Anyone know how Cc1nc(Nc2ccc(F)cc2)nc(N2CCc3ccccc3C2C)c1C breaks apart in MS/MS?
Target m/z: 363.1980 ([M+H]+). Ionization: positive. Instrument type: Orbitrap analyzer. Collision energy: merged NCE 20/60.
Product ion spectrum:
363.1978:100 (C22H24FN4+)|246.1276:4|245.1199:67 (C13H14FN4+)|243.1042:4 (C13H12FN4+)|233.1199:18 (C12H14FN4+)|231.1042:3 (C12H12FN4+)|217.1011:2|216.0933:24 (C12H11FN3+)|201.0699:2|175.0668:3|131.0854:38 (C10H11+)|129.0698:13 (C10H9+)|116.0619:9|115.0541:3 (C9H7+)|109.0759:25 (C6H9N2+)|105.0697:3 (C8H9+)|97.0759:3|91.0540:44 (C7H7+)|68.0493:5 (C4H6N+)
